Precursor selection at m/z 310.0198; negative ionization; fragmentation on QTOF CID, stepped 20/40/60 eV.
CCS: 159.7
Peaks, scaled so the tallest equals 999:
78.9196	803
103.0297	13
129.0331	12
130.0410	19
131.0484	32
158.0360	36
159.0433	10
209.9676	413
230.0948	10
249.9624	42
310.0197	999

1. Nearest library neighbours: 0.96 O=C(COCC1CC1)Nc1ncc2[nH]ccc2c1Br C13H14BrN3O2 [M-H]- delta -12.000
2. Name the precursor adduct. [M-H]-
3. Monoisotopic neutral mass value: 311.0269
4. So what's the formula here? C12H14BrN3O2
5. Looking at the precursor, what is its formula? C12H13BrN3O2-
6. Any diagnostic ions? 78.9196 = bromide
7. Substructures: amide, pyridine, aryl bromide
8. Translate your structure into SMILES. O(CC(=O)Nc1ncc2[nH]ccc2c1Br)C(C)C
